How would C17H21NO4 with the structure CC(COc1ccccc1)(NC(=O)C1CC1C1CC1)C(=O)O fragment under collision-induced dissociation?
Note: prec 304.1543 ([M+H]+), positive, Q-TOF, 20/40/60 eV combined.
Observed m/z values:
67.0542  41 "C5H7+"; 77.0385  109 "C6H5+"; 79.0539  466 "C6H7+"; 81.0697  999 "C6H9+"; 105.0698  100 "C8H9+"; 109.0649  281 "C7H9O+"; 126.0915  35 "C7H12NO+"; 133.0651  97 "C9H9O+"; 150.0918  508 "C9H12NO+"; 196.0972  203 "C10H14NO3+"; 210.1129  136 "C11H16NO3+"; 304.1545  191 "C17H22NO4+"
CCS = 176.5
